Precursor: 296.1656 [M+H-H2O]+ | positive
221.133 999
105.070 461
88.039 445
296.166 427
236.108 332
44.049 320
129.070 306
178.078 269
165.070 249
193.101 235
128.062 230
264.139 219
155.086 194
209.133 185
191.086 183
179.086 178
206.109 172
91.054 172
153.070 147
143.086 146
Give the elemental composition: C19H23NO3. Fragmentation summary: 236.108 C16H14NO+, 221.133 C17H17+, 105.070 C8H9+, 88.039 C3H6NO2+, 44.049 C2H6N+. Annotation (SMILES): COC(=O)N1CCC2C1CCCC2(O)C#Cc1cccc(C)c1. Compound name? Mavoglurant. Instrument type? Orbitrap ID-X. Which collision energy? NCE 20/30/60 merged.
